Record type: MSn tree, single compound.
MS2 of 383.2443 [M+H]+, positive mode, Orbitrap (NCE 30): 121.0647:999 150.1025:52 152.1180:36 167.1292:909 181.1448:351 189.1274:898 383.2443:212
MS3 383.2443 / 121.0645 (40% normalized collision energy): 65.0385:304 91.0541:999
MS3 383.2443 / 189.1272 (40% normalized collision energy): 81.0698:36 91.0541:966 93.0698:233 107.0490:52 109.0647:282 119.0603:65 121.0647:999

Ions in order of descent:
C22H31N4O2+, minus C14H22N4O gives C8H9O+
C22H31N4O2+, minus C9H14N4O gives C13H17O+
From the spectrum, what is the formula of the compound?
C22H30N4O2
Structural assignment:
COc1ccccc1C1(C(=O)NCc2nnc3n2CCCCC3)CCCCC1
